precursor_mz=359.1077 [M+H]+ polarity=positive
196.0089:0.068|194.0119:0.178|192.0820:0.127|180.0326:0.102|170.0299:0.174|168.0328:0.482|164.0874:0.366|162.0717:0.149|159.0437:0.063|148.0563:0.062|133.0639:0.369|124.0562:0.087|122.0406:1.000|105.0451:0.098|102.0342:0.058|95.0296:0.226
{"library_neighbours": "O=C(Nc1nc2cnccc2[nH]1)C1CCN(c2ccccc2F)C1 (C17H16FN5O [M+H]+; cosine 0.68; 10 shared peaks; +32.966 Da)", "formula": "C18H16ClFN4O", "fragments": "168.0328 C7H7ClN3+; 164.0874 C10H11FN+; 122.0406 C7H5FN+", "smiles": "C1(C(=O)Nc2nc3c(Cl)cccc3[nH]2)CCN(c2ccccc2F)C1", "name": "N-(4-chloro-1H-1,3-benzodiazol-2-yl)-1-(2-fluorophenyl)pyrrolidine-3-carboxamide", "instrument": "Bruker timsTOF Pro 2", "collision_energy": "60 eV", "ccs": "181.6"}
